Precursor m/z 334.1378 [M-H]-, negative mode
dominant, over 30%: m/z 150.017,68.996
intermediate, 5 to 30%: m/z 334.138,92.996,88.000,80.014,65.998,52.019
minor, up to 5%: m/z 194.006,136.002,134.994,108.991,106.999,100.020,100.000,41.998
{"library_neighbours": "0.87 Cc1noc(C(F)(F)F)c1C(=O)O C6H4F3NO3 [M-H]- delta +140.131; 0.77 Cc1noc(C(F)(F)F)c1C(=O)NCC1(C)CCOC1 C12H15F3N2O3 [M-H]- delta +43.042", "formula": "C14H20F3N3O3", "smiles": "Cc1noc(C(F)(F)F)c1C(=O)NCC(C)(C)N1CCOCC1", "instrument": "Orbitrap ID-X, MSn scans merged into one pseudo-MS2", "collision_energy": "NCE 20/30/40/60 merged"}
